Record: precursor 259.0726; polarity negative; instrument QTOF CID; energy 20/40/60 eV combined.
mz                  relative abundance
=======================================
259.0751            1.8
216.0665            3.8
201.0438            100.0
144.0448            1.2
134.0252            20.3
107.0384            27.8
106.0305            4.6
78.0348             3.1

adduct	[M-H]-
neutral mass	260.0797
precursor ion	C13H11N2O4-
fragments	216.0665 C12H10NO3-; 201.0438 C11H7NO3-; 134.0252 C7H4NO2-; 107.0384 C6H5NO-; 106.0305 C6H4NO-
neutral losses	CHNO (isocyanic acid) to 216.0665
formula	C13H12N2O4
rdbe	9
groups	amide, benzene ring, furan
smiles	NC(=O)COc1ccc(NC(=O)c2ccoc2)cc1
